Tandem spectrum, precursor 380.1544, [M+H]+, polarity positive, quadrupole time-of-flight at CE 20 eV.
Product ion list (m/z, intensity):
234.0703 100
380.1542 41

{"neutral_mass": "379.1467", "precursor_ion": "C20H22N5OS+", "fragments": "234.0703 C11H12N3OS+", "formula": "C20H21N5OS", "rdbe": "13", "groups": "tertiary amine; nitrile; benzene ring; thiazole", "smiles": "Cc1nn(C)c(=O)c(-c2nc(CN(C)Cc3ccc(C#N)cc3)cs2)c1C"}
